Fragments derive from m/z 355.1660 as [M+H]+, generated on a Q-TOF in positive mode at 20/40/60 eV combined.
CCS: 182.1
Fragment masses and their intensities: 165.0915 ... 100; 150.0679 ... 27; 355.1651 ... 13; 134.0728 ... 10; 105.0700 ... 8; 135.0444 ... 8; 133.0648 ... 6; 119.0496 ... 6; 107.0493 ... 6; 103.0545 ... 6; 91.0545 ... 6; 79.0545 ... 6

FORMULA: C20H22N2O4
SMILES: COc1ccc(CCN(C)C(=O)COc2ccc(C#N)cc2)cc1OC
